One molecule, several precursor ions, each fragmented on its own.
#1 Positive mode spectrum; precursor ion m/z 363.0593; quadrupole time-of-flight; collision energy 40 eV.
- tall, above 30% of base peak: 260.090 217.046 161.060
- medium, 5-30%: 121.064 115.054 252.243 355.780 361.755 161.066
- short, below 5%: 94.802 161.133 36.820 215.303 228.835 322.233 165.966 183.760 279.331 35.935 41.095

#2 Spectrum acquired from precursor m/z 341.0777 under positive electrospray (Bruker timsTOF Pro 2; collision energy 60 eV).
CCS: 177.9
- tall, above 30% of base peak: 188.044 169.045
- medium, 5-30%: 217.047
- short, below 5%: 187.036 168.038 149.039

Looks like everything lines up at 340.0701 from 363.0593 as [M+Na]+, 340.0704 from 341.0777 as [M+H]+ neutral.
Provide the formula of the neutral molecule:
C15H14F2N2O3S
Major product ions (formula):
from the [M+H]+ precursor, 217.047 C13H7F2O+, 188.044 C12H6F2+, 169.045 C12H6F+
Report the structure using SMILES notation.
NS(=O)(=O)CCNC(=O)c1ccc(-c2ccc(F)cc2)cc1F
Best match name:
3,4'-difluoro-N-(2-sulfamoylethyl)-[1,1'-biphenyl]-4-carboxamide
